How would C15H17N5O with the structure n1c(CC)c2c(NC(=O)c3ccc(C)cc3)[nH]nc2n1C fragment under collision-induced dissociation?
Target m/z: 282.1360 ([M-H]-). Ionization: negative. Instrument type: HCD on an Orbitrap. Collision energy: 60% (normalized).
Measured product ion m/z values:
strong (>30%): 41.9980 [CNO-] 134.0591 [C6H6N4-] 149.0826 [C7H9N4-]
medium (5-30%): 41.0140 65.0139 119.0357 [C5H3N4-]
weak (<5%): 64.0062 79.0296 120.0562 [C6H6N3-] 122.0716 160.0182
